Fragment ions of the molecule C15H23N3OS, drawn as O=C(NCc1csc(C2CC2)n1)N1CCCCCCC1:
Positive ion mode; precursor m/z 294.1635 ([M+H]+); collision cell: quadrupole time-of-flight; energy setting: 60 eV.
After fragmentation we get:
ABUNDANT | 70.995,138.038 [C7H8NS+]
LESS ABUNDANT | 68.050 [C4H6N+],69.070 [C5H9+],70.065 [C4H8N+],83.072 [C5H9N+],84.081 [C5H10N+],94.066 [C6H8N+],95.085 [C7H11+],98.061 [C5H8NO+],112.113 [C7H14N+],114.128 [C7H16N+]
CCS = 170.4
